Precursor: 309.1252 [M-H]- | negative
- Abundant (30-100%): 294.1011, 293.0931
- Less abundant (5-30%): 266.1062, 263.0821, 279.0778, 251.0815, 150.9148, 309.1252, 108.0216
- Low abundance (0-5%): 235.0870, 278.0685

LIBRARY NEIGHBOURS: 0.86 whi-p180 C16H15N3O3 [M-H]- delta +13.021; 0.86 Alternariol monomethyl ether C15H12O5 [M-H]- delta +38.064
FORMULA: C18H18N2O3
GROUPS: phenol; methoxy; benzene ring; pyrazole
SMILES: c1(OC)ccccc1-c1c(-c2ccc(OC)cc2O)n[nH]c1C
INSTRUMENT: Orbitrap ID-X
COLLISION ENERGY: 45% (normalized)
